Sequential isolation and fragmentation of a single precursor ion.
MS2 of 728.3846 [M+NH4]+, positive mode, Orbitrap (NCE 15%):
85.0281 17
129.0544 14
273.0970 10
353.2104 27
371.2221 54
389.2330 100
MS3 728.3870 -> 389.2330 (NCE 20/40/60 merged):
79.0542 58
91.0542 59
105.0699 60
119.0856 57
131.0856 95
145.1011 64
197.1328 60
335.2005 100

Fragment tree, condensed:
C36H58NO14+ -(C13H25NO9)-> C23H33O5+
{"formula": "C36H54O14", "class": "Steroids and steroid derivatives / Steroid lactones", "np_class": "Terpenoids; Steroids; Cardenolides", "name": "Boivinide A", "smiles": "COC1C(O)C(OC2CCC3(C=O)C(CCC4C3CCC3(C)C(C5=CC(=O)OC5)CCC43O)C2)OC(C)C1OC1OC(CO)C(O)C(O)C1O", "reported_from": "Strophanthus boivinii, Apocynum cannabinum"}
